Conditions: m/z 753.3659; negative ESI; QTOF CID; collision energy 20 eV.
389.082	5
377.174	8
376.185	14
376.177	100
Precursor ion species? [2M-H]-. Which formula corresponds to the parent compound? C21H23N5O2.
